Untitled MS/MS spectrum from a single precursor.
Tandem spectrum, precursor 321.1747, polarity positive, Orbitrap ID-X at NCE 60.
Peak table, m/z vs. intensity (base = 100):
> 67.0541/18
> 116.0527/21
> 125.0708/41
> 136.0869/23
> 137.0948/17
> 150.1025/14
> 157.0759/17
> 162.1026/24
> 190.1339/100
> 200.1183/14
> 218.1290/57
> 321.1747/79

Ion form [M+H]+; neutral M computed as 321.1747 - 1.0073 = 320.1674.
Within 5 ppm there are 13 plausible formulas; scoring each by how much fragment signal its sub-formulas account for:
C16H24N4OS +1.1 ppm, 100%
C13H25FN4O2S -2.5 ppm, 39%
C11H19F3N8 -3.3 ppm, 61%
C14H29N2O2PS -4.1 ppm, 23%
C13H22F2N4O3 +4.5 ppm, 32%
Result: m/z 218.1290 explained (C12H16N3O+, C16H24N4OS); not explained (C11H19F3N8).
Top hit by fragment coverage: C16H24N4OS [+1.1 ppm, RDBE 7]
Diagnostic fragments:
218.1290 C12H16N3O+, loss of C4H9NS
190.1339 C11H16N3+, loss of C5H9NOS
162.1026 C9H12N3+, loss of C7H13NOS
136.0869 C7H10N3+, loss of C9H15NOS
125.0708 C6H9N2O+, loss of C10H16N2S
116.0527 C5H10NS+, loss of C11H15N3O
67.0541 C5H7+, loss of C11H18N4OS
Substructure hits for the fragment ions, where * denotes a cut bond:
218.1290 *C(=O)C1CCCN(c2cc(C)nc(C)n2)C1
190.1339 *C1CCCN(c2cc(C)nc(C)n2)C1
The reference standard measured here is 4-[1-(2,6-dimethylpyrimidin-4-yl)piperidine-3-carbonyl]thiomorpholine, C16H24N4OS, Cc1cc(N2CCCC(C(=O)N3CCSCC3)C2)nc(C)n1.
